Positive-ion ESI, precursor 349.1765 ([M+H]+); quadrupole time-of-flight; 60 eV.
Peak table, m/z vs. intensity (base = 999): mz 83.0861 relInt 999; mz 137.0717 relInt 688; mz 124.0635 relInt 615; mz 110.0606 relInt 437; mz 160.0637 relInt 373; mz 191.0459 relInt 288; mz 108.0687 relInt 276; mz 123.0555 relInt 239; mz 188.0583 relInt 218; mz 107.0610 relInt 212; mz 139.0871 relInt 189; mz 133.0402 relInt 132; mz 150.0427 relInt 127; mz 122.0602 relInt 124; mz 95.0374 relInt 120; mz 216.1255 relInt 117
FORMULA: C18H24N2O5
SMILES: COc1ccc(NC(=O)C(C)C(=O)O)cc1NC(=O)C1CCCCC1
